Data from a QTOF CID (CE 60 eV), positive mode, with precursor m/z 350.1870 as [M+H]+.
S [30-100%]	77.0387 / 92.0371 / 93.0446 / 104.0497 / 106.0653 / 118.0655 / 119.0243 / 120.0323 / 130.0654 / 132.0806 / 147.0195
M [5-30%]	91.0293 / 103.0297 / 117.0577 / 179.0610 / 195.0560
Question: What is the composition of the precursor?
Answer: C21H24N3O2+
Question: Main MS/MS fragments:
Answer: 147.0195 C7H3N2O2+, 120.0323 C6H4N2O+, 119.0243 C6H3N2O+, 92.0371 C5H4N2+, 77.0387 C6H5+
Question: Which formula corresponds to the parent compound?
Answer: C21H23N3O2
Question: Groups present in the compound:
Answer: amide, benzene ring, pyridine
Question: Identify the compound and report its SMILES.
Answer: CC1CC1N(C(=O)c1cnc2onc(C(C)(C)C)c2c1)c1ccccc1
